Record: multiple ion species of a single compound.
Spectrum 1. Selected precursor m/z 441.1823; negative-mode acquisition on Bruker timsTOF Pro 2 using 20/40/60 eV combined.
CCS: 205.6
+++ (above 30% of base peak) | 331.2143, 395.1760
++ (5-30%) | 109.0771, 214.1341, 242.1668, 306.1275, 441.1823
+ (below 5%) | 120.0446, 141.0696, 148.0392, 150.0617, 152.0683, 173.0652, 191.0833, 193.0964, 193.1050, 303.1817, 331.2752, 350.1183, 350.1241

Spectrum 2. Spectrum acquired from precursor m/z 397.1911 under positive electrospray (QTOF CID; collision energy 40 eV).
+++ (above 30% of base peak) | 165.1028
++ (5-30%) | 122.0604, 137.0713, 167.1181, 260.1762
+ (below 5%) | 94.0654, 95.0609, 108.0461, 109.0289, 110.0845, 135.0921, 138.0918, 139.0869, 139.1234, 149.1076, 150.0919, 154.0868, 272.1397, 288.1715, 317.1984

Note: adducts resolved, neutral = 396.1841 from 441.1823 as [M+HCOO]-, 396.1838 from 397.1911 as [M+H]+.
1. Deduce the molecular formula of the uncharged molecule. C18H28N4O4S
2. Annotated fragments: from the [M+HCOO]- precursor, 395.1760 C18H27N4O4S-; 331.2143 C18H27N4O2-; 306.1275 C15H20N3O2S-; 242.1668 C15H20N3-; 109.0771 C6H9N2-
3. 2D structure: CCn1nc(C(C)C)cc1C(=O)N1CC2(C1)C(C(=O)N(C)C)CCS2(=O)=O
